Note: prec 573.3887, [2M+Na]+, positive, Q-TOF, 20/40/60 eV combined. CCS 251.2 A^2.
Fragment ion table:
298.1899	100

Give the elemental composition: C16H25N3O
Ion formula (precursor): C32H50N6NaO2+
Which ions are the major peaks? 298.1899 C16H25N3NaO+
